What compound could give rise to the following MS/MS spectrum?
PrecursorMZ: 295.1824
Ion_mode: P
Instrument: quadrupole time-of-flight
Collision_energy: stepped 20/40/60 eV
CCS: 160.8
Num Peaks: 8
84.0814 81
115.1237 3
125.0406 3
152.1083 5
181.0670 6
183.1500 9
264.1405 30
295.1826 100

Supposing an [M+H]+ ion, M works out to 295.1824 - 1.0073 = 294.1751 Da.
14 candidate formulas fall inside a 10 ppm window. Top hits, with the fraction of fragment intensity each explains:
C9H23FN8S +0.3 ppm, 87%
C13H24F2N2O3 -1.3 ppm, 93%
C16H23FN2O2 +2.6 ppm, 100%
C11H24ClFN6 +5.5 ppm, 85%
C19H22N2O +6.5 ppm, 93%
Flag: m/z 181.0670 has no C19H22N2O-derived formula; C16H23FN2O2 gives C10H10FO2+.
The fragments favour C16H23FN2O2 (+2.6 ppm; RDBE 6).
Subformula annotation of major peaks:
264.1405 C15H19FNO2+, loss of methylamine (CH5N)
183.1500 C10H19N2O+, loss of C6H5FO
181.0670 C10H10FO2+, loss of C6H14N2
115.1237 C6H15N2+, loss of C10H9FO2
84.0814 C5H10N+, loss of C11H14FNO2; tetrahydropyridinium (piperidine type)
With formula C16H23FN2O2, the structure that explains the spectrum is CNC1CCCN(C(=O)CCCOc2ccccc2F)C1.
